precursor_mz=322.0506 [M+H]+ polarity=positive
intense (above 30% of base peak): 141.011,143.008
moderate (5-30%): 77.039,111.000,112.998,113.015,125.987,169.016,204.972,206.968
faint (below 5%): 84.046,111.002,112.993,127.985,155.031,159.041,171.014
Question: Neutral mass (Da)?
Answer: 321.0438
Question: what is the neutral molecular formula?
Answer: C12H16ClNO5S
Question: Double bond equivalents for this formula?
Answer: 5
Question: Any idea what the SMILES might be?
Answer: CCN(CCC(=O)O)S(=O)(=O)c1ccc(Cl)c(OC)c1
Question: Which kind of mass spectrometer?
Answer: Bruker timsTOF Pro 2
Question: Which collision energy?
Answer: 40 eV
Question: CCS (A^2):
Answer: 165.4
